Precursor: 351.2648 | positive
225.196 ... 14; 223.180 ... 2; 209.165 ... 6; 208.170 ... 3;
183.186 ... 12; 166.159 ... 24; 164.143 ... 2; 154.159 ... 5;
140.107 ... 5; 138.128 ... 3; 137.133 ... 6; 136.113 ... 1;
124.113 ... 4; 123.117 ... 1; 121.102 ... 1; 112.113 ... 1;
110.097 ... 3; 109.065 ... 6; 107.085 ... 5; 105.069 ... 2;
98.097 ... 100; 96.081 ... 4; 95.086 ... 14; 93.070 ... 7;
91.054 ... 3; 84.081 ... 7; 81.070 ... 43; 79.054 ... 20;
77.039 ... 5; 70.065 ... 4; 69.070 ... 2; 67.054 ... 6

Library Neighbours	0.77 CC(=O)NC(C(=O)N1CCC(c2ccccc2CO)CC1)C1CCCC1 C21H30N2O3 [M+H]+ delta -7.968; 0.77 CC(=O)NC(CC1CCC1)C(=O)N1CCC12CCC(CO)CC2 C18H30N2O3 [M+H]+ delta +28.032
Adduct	[M+H]+
Formula	C20H34N2O3
Groups	amide; alcohol; piperidine
Smiles	CC(=O)N1CCCCCC1C1CCN(C(=O)CC2(O)CCCC2)CC1
Instrument	Bruker timsTOF Pro 2
Collision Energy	60 eV
Ccs	183.7
